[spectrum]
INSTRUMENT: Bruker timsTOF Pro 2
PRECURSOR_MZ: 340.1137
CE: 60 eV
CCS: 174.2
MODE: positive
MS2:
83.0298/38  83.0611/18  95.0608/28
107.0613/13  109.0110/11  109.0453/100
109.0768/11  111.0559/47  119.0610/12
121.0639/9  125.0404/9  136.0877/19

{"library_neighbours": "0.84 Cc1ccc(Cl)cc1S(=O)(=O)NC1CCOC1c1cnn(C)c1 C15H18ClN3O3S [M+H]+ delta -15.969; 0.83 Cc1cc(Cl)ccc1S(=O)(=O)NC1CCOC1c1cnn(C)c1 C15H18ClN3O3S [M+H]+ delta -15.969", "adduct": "[M+H]+", "candidate_formulas": "C16H22NO3PS (+1.8 ppm), C15H21N3O2S2 (-3.2 ppm), C15H18FN3O3S (+3.3 ppm), C11H22F4NO2PS (+5.7 ppm), C8H21ClF2N5O3P (+7.6 ppm); 74 CHNOPSFCl formulas within 10 ppm", "formula": "C15H18FN3O3S", "precursor_ion": "C15H19FN3O3S+", "smiles": "Cc1cccc(S(=O)(=O)NC2CCOC2c2cnn(C)c2)c1F", "name": "2-fluoro-3-methyl-N-[(2R,3S)-2-(1-methyl-1H-pyrazol-4-yl)oxolan-3-yl]benzene-1-sulfonamide"}
